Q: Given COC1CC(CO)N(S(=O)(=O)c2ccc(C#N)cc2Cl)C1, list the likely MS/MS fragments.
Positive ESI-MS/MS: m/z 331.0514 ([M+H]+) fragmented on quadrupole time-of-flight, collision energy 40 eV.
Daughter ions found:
mz	rel_int	label
164.002	1.000
135.995	0.811	C7H3ClN+
98.061	0.541	C5H8NO+
113.084	0.346	C6H11NO+
199.958	0.269	C7H3ClNO2S+
68.050	0.258	C4H6N+
183.963	0.223	C7H3ClNOS+
83.073	0.189	C5H9N+
100.019	0.182	C7H2N+
82.066	0.140	C5H8N+
155.968	0.120	C6H3ClNS+
100.076	0.109	C5H10NO+
80.050	0.098	C5H6N+
67.042	0.065	C4H5N+
95.059	0.058
151.990	0.050
73.052	0.043	C3H7NO+
99.012	0.042
281.012	0.039
99.068	0.037	C5H9NO+
Collision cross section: 167.3
